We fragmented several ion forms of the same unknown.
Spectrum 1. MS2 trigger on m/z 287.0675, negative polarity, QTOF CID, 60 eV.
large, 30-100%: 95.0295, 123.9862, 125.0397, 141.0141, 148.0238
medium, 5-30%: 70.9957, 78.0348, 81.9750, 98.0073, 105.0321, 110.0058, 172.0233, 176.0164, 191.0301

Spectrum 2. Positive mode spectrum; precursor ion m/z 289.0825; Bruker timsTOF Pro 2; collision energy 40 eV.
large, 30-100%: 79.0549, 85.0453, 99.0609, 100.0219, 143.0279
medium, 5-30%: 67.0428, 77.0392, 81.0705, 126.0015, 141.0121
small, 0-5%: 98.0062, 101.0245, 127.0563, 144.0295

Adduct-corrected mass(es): 288.0748 from 287.0675 as [M-H]-; 288.0752 from 289.0825 as [M+H]+.
- Which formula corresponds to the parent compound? C12H14F2N2O2S
- Fragmentation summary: from the [M+H]+ precursor, 141.0121 C5H5N2OS+, 100.0219 C4H6NS+, 99.0609 C6H8F+, 85.0453 C5H6F+, 81.0705 C6H9+
- Give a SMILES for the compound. NC(=O)c1cc(NC(=O)CC2CCCC2(F)F)cs1
